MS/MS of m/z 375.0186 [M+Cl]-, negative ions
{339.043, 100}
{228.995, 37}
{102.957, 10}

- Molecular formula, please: C14H14Cl2N4O2
- Functional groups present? amide, tertiary amine, benzene ring, aryl chloride
- Write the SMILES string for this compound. O=C(CN1CC(c2nc(C)no2)C1)Nc1ccc(Cl)c(Cl)c1
- Instrument: Orbitrap ID-X
- CE: NCE 20%
